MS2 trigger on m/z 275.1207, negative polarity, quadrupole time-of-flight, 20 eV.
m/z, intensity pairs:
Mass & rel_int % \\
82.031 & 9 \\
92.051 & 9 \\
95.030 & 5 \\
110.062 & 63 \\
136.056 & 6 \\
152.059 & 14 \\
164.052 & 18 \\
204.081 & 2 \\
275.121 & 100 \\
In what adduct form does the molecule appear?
[M-H]-
Formula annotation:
C15H17FN2O2
Top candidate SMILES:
CCc1noc(C)c1C(=O)NC(C)c1cccc(F)c1
